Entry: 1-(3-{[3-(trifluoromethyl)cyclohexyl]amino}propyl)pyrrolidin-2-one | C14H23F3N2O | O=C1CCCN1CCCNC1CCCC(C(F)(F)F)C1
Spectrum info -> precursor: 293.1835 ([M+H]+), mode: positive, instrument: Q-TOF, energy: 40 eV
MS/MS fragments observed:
strong (>30%): 98.0607 [C5H8NO+] 126.0919 [C7H12NO+]
medium (5-30%): 70.0662 [C4H8N+]
